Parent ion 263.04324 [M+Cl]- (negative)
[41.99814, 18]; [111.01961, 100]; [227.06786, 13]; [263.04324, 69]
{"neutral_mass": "228.0746", "candidate_formulas": "C12H17ClS (-0.5 ppm), C7H14F2N2O2S (-2.5 ppm), C9H12N2O5 (-3.4 ppm); 7 CHNOPSFCl formulas within 5 ppm", "formula": "C9H12N2O5", "fragments": "111.01961 C4H3N2O2-; 41.99814 CNO-", "class": "Pyrimidine nucleosides / Pyrimidine 2-deoxyribonucleosides", "np_class": "Carbohydrates; Nucleosides", "smiles": "O=c1ccn(C2CC(O)C(CO)O2)c(=O)[nH]1", "name": "2'-DEOXYURIDINE", "instrument": "Orbitrap ID-X", "collision_energy": "merged NCE 15/20/60"}
